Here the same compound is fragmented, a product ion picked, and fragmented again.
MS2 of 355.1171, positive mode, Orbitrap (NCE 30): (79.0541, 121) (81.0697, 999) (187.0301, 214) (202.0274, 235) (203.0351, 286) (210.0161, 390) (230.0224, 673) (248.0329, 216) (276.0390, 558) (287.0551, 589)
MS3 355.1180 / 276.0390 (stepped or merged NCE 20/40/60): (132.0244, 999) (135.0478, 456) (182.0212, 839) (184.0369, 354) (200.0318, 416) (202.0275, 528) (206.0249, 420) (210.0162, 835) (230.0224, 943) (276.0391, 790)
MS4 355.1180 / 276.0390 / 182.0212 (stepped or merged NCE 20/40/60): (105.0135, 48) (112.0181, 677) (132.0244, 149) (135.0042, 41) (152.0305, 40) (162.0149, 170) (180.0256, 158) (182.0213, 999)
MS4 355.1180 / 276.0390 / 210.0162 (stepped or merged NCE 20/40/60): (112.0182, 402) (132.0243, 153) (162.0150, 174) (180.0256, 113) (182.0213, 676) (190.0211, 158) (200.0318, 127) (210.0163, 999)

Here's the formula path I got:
C16H15F4N4O+, minus C3H10FN gives C13H5F3N3O+
Q: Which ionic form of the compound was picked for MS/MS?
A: [M+H]+
Q: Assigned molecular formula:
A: C16H14F4N4O
Q: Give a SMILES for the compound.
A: FC(F)(F)c1c(C(=O)N2CC=C(C)CC2)nnn1-c1ccc(F)cc1
